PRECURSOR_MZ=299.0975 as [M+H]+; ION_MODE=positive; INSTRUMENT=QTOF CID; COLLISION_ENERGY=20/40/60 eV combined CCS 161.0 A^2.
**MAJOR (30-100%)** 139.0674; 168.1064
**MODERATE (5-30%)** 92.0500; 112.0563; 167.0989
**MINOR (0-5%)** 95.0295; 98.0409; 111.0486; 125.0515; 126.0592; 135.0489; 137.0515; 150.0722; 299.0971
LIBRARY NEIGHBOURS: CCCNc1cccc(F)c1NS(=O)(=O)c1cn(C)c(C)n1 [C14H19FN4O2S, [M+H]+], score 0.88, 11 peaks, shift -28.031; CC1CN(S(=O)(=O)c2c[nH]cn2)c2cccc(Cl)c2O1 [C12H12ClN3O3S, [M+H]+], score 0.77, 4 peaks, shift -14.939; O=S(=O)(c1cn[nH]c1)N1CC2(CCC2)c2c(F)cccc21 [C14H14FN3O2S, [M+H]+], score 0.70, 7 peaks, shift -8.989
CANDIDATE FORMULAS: C12H15FN4O2S (+0.8 ppm), C7H15F5N4OS (+5.2 ppm), C9H19N2O7P (-9.3 ppm); 46 CHNOPSFCl formulas within 10 ppm
FORMULA: C12H15FN4O2S
SMILES: CCCNc1cccc(F)c1NS(=O)(=O)c1c[nH]cn1
